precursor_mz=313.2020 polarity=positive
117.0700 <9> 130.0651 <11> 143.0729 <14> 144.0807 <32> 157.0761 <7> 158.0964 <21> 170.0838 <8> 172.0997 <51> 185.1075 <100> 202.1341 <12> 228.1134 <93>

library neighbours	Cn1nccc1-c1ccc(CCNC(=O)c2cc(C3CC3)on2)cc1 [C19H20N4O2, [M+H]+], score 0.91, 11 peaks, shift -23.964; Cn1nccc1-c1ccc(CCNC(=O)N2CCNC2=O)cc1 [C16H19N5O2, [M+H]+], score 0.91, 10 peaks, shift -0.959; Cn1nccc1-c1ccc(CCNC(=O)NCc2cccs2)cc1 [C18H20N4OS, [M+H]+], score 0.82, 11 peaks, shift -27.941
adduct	[M+H]+
formula	C18H24N4O
smiles	Cn1nccc1-c1ccc(CCNC(=O)NC2CCCC2)cc1
instrument	Orbitrap ID-X
collision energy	NCE 60
